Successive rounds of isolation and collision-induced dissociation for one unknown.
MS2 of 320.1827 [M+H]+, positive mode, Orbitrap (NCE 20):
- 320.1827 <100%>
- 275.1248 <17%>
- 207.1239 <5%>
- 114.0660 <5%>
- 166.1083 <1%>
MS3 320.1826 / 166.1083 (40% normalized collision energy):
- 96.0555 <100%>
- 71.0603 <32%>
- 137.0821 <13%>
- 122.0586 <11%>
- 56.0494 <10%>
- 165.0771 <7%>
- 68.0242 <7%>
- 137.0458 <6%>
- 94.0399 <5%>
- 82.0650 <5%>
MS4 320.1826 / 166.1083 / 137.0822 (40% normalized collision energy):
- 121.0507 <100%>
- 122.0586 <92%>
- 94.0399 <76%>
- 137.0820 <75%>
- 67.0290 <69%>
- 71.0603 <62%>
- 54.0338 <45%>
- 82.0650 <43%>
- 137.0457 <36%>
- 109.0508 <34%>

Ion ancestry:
C14H22N7O2+, minus C7H10N2O2 gives C7H12N5+, minus CH3N gives C6H9N4+
Q: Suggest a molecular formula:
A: C14H21N7O2
Q: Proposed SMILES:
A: CCCOc1ccc(Oc2nc(NCC)nc(N(C)C)n2)nn1
